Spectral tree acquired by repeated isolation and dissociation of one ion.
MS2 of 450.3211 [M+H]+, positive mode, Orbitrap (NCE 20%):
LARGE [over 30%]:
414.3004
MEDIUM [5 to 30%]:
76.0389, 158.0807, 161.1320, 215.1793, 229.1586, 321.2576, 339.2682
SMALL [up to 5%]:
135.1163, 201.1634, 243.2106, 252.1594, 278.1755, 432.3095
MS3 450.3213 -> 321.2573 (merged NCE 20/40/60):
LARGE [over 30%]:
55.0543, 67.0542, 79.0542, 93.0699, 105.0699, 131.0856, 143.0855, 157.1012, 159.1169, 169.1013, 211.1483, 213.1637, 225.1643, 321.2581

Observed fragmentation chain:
C26H44NO5+ -(C2H11NO5)-> C24H33+
{"formula": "C26H43NO5", "smiles": "CC(CCC(=O)NCC(=O)O)C1CCC2C3CCC4CC(O)CCC4(C)C3CC(O)C12C", "name": "Glycodeoxycholic acid", "reported_from": "Streptomyces nigra, Caenorhabditis elegans"}
